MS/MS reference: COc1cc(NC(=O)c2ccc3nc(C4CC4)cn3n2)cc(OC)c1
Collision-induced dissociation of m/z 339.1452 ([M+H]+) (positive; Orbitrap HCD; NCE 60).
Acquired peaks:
S (above 30% of base peak): 82.0646 / 122.0357 / 125.0591 / 132.0551 / 155.0697 / 160.0864
M (5-30%): 55.0539 / 67.0412 / 77.0381 / 79.0537 / 80.0490 / 92.0251 / 94.0408 / 95.0486 / 105.0442 / 109.0643 / 135.0548 / 137.0592 / 153.0178 / 180.0651
